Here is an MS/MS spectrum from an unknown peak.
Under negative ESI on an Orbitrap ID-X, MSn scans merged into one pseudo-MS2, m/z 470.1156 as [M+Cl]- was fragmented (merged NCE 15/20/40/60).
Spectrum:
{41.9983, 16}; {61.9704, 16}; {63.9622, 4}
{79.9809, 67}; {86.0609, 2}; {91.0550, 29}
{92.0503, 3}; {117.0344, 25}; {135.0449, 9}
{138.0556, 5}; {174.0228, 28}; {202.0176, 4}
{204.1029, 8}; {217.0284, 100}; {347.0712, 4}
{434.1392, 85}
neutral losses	ClH (hydrogen chloride) to 434.1392
formula	C20H25N3O6S
groups	amide, sulfonamide, benzene ring, morpholine, furan
smiles	Cc1oc(C)c(S(N)(=O)=O)c1C(=O)NCC(C(=O)N1CCOCC1)c1ccccc1
